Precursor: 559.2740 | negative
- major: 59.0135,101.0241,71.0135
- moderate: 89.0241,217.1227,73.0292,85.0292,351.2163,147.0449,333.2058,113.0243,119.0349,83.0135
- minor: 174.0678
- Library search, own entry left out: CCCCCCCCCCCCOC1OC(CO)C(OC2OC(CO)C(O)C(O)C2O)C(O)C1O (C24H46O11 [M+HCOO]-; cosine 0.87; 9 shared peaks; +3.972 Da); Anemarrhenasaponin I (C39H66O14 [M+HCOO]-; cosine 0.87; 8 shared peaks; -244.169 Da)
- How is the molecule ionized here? [M+HCOO]-
- Determine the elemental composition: C26H42O10
- Formula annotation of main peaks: 101.0241 C4H5O3-, 71.0135 C3H3O2-, 59.0135 C2H3O2-
- Which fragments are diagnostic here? 113.0243 = hexuronic-acid or hexose ring fragment; 59.0135 = acetate or sugar cross-ring ion
- Structural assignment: CC1(CCOC2OC(CO)C(O)C(O)C2O)CCC23OC2(C1)C(O)CC1C(C)(C(=O)O)CCCC13C
- Instrument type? Orbitrap ID-X
- Collision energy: NCE 60
